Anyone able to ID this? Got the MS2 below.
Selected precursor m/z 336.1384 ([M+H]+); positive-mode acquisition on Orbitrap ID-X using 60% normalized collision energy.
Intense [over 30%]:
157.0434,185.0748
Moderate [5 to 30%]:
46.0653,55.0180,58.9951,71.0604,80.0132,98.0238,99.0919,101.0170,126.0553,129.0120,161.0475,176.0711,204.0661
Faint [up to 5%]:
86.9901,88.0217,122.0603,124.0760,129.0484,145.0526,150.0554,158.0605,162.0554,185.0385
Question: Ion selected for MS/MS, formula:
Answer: C16H22N3O3S+
Question: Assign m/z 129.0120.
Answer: C4H5N2OS+
Question: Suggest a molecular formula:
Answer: C16H21N3O3S
Question: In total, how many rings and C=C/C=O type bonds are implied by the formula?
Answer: 8
Question: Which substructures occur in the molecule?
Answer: amide; lactam; methoxy; thioether; benzene ring
Question: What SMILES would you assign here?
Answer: CCN=C1SC(C(=O)Nc2ccccc2OC)CC(=O)N1CC
Question: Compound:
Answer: 3-ethyl-2-(ethylimino)-N-(2-methoxyphenyl)-4-oxo-1,3-thiazinane-6-carboxamide
